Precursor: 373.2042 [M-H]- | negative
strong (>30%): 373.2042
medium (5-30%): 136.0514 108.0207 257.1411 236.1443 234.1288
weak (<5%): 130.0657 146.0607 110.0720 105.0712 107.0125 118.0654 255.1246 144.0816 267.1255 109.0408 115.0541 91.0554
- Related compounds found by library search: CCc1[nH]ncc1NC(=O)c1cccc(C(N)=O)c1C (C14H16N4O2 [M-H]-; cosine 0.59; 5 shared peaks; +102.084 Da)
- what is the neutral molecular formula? C23H26N4O
- Major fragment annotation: 257.1411 C14H17N4O-, 236.1443 C17H18N-, 234.1288 C17H16N-, 146.0607 C9H8NO-, 136.0514 C6H6N3O-, 130.0657 C9H8N-, 110.0720 C5H8N3-, 108.0207 C4H2N3O-
- Report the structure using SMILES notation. CCn1cc(NC(=O)N(Cc2ccc(C)cc2)C2CCc3ccccc32)cn1
- MS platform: Bruker timsTOF Pro 2
- Collision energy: 20/40/60 eV combined
- CCS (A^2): 203.6
